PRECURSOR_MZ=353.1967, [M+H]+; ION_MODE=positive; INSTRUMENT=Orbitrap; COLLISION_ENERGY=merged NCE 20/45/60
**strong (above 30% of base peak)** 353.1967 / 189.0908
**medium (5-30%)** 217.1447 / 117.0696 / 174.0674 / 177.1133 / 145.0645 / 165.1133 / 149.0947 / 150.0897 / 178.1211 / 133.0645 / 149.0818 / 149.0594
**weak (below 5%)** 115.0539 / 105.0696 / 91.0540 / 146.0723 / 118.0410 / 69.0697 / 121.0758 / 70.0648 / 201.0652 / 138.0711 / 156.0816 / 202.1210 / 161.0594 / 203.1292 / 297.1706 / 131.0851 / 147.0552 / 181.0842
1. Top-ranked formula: C20H24N4O2
2. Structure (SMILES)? C1(c2ccc3c(c2)OCCO3)CCCN1c1cc(N2CCCC2)ncn1
